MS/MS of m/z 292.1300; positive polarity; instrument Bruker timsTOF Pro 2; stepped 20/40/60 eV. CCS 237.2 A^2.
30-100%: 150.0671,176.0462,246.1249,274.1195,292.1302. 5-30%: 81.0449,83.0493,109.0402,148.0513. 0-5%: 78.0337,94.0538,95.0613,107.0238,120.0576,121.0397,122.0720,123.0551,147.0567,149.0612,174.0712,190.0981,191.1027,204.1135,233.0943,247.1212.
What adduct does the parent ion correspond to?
[M+H]+
What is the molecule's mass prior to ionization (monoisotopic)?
291.1219
Which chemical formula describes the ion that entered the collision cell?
C14H18N3O4+
Exercise: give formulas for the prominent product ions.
274.1195 C14H16N3O3+, 246.1249 C13H16N3O2+, 204.1135 C11H14N3O+, 176.0462 C8H6N3O2+, 150.0671 C7H8N3O+, 148.0513 C7H6N3O+, 121.0397 C6H5N2O+, 83.0493 C5H7O+
Assignment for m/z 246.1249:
C13H16N3O2+
What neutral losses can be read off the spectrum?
H2O (water) to 274.1195; CH2O2 (formic acid (or H2O + CO)) to 246.1249
Assigned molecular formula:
C14H17N3O4
Note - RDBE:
8
Substructure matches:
carboxylic acid, amide, pyridine
Inferred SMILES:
Cc1noc2ncc(NC(=O)CC(C)(C)CC(=O)O)cc12
